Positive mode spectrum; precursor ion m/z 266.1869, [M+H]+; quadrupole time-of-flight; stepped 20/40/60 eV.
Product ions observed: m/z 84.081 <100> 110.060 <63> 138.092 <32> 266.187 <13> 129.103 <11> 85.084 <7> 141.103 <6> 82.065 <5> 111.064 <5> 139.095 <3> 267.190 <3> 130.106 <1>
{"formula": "C14H23N3O2", "smiles": "CCc1noc(CC)c1CNC(=O)C1CCCCN1"}
